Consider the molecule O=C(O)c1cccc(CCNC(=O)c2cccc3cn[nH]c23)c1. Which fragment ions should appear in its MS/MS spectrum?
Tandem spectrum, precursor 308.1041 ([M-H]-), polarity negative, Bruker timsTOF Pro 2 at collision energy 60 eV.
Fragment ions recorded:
Product m/z norm. int.  assignment
===================================
90.0347     4
114.0228    5
115.0303    31          C7H3N2-
117.0463    100         C7H5N2-
142.0413    28          C8H4N3-
